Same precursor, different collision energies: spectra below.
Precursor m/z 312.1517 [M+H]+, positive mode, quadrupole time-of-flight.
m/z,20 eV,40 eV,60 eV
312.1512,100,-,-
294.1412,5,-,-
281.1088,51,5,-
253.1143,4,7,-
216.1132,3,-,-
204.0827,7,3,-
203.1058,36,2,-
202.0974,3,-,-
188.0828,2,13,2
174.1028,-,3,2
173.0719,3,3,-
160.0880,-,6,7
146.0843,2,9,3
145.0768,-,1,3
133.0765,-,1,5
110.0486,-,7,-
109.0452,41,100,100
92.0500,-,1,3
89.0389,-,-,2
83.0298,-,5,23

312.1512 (C18H19FN3O+) rules the low-energy spectrum, and 109.0452 (C7H6F+) rules the high-energy one.
FORMULA: C18H18FN3O
SMILES: Cc1ccc2nc(CN(C)Cc3ccc(F)cc3)cc(=O)n2c1
